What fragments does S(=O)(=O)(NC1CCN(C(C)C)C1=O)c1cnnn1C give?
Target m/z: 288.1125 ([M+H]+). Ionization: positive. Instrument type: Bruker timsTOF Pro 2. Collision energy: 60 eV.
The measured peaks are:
W [≤ 5 %]: [129.0119 [C4H5N2OS+] 115.0556]
M [5–30 %]: [162.0342 135.0242 [C3H7N2O2S+] 117.9964 [C3H4NO2S+] 116.0510 111.0925 [C6H11N2+] 97.0640 [C6H9O+] 86.0064 [C3H4NS+] 83.0605 [C4H7N2+] 83.0487 [C5H7O+]]
S [> 30 %]: [84.0566 [C3H6N3+]]
Ion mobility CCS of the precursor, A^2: 163.6
